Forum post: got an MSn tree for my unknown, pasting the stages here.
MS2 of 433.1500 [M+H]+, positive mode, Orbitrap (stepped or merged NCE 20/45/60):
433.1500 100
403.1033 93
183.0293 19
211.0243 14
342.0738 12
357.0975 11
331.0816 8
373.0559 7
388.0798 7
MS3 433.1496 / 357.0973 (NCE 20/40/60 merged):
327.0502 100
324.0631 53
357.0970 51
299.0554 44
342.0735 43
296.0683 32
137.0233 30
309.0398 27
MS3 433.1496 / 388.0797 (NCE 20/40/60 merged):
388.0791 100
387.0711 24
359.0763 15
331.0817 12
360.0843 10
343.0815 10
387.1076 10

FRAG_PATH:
C22H25O9+, minus C3H8O2 gives C19H17O7+
C22H25O9+, minus C3H9 gives C19H16O9+
FORMULA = C22H24O9
NP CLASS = Shikimates and Phenylpropanoids > Flavonoids
SMILES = COc1cc(-c2oc3c(OC)c(OC)cc(OC)c3c(=O)c2OC)cc(OC)c1OC
NAME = Hibiscetin heptamethyl ether
